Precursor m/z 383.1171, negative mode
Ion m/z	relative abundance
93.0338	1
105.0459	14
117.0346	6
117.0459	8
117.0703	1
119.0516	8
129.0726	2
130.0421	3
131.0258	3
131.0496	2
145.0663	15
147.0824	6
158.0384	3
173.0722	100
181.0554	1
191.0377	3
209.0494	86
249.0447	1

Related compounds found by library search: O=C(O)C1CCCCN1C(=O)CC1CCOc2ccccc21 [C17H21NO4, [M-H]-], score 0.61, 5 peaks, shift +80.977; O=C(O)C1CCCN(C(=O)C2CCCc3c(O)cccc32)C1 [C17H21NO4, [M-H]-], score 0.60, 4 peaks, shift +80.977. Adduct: [M-H]-. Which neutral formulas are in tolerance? C21H21ClN2O3 (+0.8 ppm), C12H26ClN6O2PS (-5.3 ppm), C13H22F2N4O5S (-9.2 ppm); 139 CHNOPSFCl formulas within 10 ppm. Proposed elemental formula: C21H21ClN2O3. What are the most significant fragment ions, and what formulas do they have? 209.0494 C10H10ClN2O-, 173.0722 C10H9N2O-, 145.0663 C10H9O-. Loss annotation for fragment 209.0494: C11H10O2. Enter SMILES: O=C(CC1CCOc2ccccc21)Nc1cc(N2CCCC2=O)ccc1Cl. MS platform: Bruker timsTOF Pro 2. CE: 60 eV. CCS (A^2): 199.3.
